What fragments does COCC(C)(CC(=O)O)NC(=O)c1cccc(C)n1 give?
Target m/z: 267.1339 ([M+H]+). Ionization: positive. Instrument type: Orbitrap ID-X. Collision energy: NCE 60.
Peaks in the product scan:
high (above 30% of base peak): 110.060. mid (5-30%): 43.054 53.038 71.049 81.033 92.049 113.059 119.060.
